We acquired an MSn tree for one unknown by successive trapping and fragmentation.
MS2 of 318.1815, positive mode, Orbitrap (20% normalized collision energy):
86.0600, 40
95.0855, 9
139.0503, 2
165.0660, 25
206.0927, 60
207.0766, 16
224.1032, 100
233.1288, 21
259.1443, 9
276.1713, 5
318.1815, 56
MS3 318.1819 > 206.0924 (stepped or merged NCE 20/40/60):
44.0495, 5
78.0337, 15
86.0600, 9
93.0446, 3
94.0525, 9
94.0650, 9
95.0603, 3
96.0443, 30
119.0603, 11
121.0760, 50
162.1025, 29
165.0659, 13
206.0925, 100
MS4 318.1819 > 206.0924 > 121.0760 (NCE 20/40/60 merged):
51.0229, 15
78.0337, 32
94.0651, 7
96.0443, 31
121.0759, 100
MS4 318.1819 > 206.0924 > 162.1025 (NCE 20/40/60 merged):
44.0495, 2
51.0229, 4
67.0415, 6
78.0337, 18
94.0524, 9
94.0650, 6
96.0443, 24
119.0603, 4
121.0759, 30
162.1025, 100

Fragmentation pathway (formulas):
C17H24N3O3+ -(C7H12O)-> C10H12N3O2+ -(C3H3NO2)-> C7H9N2+
C17H24N3O3+ -(C7H12O)-> C10H12N3O2+ -(CO2)-> C9H12N3+
{"adduct": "[M+H]+", "formula": "C17H23N3O3", "smiles": "C1CN(C(C)=O)C2(CCCCC2)CN1c1cccc(C(=O)O)n1"}
